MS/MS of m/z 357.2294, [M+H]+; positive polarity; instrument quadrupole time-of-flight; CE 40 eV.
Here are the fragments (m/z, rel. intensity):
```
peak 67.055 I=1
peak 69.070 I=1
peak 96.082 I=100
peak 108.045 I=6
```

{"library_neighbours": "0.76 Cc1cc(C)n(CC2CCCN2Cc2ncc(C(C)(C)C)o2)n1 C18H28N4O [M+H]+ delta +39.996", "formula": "C20H28N4O2", "groups": "amide; tertiary amine; piperidine; pyrrolidine", "smiles": "Cn1cccc1C(=O)NCC1CC2(CC2)CN1C(=O)CN1CC2CC2C1"}
